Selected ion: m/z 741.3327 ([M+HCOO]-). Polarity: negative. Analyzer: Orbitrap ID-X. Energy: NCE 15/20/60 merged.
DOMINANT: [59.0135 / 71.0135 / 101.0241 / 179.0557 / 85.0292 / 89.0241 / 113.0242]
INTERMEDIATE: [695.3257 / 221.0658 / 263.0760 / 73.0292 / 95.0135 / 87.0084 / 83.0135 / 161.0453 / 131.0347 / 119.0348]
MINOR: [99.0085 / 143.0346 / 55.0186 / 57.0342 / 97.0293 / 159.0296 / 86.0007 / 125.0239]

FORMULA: C35H52O14
GROUPS: lactone, alcohol, glycoside, steroid-type tetracycle
NAME: Xysmalorin
SMILES: CC12CCC(OC3OC(CO)C(O)C(O)C3OC3OC(CO)C(O)C(O)C3O)CC1=CCC1C2CCC2(C)C(C3=CC(=O)OC3)CCC12O
